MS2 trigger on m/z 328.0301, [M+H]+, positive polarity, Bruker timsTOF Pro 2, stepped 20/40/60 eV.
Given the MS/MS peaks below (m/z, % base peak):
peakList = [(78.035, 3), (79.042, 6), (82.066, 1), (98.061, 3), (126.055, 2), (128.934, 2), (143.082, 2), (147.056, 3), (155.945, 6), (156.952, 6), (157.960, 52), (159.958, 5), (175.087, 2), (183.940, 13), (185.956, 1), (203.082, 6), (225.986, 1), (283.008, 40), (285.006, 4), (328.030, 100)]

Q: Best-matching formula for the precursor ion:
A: C12H15BrN3O3+
Q: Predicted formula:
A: C12H14BrN3O3
Q: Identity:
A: 1-(3-bromopyridine-4-carbonyl)-3-hydroxypiperidine-3-carboxamide
Q: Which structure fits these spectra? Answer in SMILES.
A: NC(=O)C1(O)CCCN(C(=O)c2ccncc2Br)C1
